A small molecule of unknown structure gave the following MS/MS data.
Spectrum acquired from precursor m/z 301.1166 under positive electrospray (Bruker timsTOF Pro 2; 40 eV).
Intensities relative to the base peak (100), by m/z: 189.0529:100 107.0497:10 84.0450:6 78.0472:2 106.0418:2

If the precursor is [M+H]+, then M = 301.1166 - 1.0073 = 300.1093 Da.
Elemental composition C14H15F3N2O2 (+2.5 ppm, RDBE 7), picked from 41 formulas within 10 ppm.
Fragment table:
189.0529 C9H8F3O+, loss of C5H8N2O
107.0497 C7H7O+, loss of C7H9F3N2O; hydroxybenzyl
84.0450 C4H6NO+, loss of C10H10F3NO
Bond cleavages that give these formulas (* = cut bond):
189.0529 *Cc1ccc(OCC(F)(F)F)cc1
84.0450 *c1cnc(C)o1
Hence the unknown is Cc1ncc(CNCc2ccc(OCC(F)(F)F)cc2)o1, corresponding to C14H15F3N2O2.
